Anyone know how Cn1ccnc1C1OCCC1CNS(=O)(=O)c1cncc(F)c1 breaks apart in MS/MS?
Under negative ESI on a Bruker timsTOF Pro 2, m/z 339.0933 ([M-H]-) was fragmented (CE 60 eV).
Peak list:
{(174.9976; 0.10); (112.0198; 0.28); (111.0367; 1.00); (96.0262; 0.88); (91.0308; 0.08); (76.0194; 0.04); (64.9699; 0.11); (63.9627; 0.12)}
CCS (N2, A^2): 175.4
